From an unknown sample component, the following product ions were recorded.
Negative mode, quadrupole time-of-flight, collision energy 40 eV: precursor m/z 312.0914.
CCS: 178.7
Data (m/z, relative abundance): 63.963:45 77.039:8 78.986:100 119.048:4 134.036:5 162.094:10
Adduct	[M-H]-
Formula	C14H19NO5S
Smiles	CC(C)N(CCS(C)(=O)=O)C(=O)c1ccc(C(=O)O)cc1
